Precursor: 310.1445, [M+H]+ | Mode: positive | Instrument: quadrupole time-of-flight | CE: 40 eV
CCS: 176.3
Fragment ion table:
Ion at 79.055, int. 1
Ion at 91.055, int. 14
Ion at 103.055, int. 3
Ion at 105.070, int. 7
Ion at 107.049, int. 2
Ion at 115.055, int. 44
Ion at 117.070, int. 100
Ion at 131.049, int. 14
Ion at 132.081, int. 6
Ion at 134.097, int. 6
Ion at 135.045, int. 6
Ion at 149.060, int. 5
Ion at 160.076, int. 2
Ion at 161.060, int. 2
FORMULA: C19H19NO3
SMILES: CC1c2ccccc2CN1C(=O)CCc1ccc(C(=O)O)cc1
NAME: 4-{3-[(1S)-1-methyl-2,3-dihydro-1H-isoindol-2-yl]-3-oxopropyl}benzoic acid
